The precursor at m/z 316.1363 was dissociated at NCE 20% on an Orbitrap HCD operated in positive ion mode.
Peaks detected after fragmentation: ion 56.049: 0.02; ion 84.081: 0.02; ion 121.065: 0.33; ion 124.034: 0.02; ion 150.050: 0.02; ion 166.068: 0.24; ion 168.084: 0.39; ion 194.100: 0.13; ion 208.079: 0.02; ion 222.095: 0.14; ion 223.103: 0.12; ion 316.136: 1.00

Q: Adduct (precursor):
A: [M+H]+
Q: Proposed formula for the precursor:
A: C18H22NO2S+
Q: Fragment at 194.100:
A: C11H16NS+
Q: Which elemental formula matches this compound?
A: C18H21NO2S
Q: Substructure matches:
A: amide; benzene ring; piperidine; thiophene
Q: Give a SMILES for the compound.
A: c1cscc1C1CCN(C(=O)C(C)Oc2ccccc2)CC1
